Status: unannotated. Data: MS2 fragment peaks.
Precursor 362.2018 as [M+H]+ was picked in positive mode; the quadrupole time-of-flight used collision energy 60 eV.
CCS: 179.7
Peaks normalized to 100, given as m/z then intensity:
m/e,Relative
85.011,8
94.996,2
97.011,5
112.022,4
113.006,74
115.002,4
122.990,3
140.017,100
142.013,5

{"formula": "C18H27N5OS", "smiles": "CN(Cc1cc(C(N)=O)cs1)CC1CCCN(C)C1c1cnn(C)c1"}
